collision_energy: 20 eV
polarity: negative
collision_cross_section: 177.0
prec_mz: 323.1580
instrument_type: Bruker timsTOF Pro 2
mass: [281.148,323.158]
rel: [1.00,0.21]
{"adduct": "[M-H]-", "neutral_mass": "324.1649", "candidate_formulas": "C17H22F2N2O2 (+1.1 ppm), C20H24N2S (-2.3 ppm), C11H24N4O7 (+2.4 ppm), C14H23F3N2O3 (-2.5 ppm); 31 CHNOPSFCl formulas within 10 ppm", "formula": "C17H22F2N2O2", "smiles": "CC(=O)N1CCCC1C(=O)NC(C)CCc1ccc(F)c(F)c1"}
